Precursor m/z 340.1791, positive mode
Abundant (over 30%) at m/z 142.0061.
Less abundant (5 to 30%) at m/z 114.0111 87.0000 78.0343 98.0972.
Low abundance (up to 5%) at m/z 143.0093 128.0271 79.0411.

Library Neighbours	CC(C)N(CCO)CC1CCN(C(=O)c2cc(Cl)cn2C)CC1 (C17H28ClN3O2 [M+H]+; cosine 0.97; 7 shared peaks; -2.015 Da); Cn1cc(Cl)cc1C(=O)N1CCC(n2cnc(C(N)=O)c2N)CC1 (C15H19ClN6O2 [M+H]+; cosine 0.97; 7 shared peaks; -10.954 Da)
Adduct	[M+H]+
Formula	C17H26ClN3O2
Name	1-(4-chloro-1-methyl-1H-pyrrole-2-carbonyl)-4-[2-(pyrrolidin-1-yl)ethoxy]piperidine
Smiles	Cn1cc(Cl)cc1C(=O)N1CCC(OCCN2CCCC2)CC1
Instrument	Bruker timsTOF Pro 2
Collision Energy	60 eV
Ccs	175.7
